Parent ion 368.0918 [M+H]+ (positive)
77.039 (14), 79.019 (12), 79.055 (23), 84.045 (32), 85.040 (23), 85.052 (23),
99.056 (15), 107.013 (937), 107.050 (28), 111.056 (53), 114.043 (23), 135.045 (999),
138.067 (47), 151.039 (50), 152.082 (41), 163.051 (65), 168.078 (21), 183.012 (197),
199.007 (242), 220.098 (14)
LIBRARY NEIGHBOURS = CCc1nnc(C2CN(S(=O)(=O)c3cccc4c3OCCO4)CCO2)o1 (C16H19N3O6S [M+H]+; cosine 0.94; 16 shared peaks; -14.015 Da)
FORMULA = C15H17N3O6S
FRAGMENTS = 199.007 C8H7O4S+, 183.012 C8H7O3S+, 152.082 C7H10N3O+, 138.067 C6H8N3O+, 135.045 C8H7O2+, 111.056 C5H7N2O+, 107.013 C6H3O2+, 84.045 C4H6NO+
NAME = 4-(2,3-dihydro-1,4-benzodioxine-5-sulfonyl)-2-(5-methyl-1,3,4-oxadiazol-2-yl)morpholine
SMILES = Cc1nnc(C2CN(S(=O)(=O)c3cccc4c3OCCO4)CCO2)o1
INSTRUMENT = Bruker timsTOF Pro 2
COLLISION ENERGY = 40 eV
CCS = 175.9
